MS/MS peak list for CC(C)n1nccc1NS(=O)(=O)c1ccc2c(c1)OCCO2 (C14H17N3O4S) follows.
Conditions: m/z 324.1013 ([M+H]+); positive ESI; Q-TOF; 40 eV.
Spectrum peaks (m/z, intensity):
218.0913 | 7; 216.0773 | 78; 199.0068 | 14; 189.0664 | 22; 188.0457 | 18; 160.0512 | 7; 151.0394 | 13; 136.0523 | 100; 135.0446 | 73; 107.0132 | 25; 83.0481 | 14; 82.0402 | 8
Ion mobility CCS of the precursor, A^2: 173.8
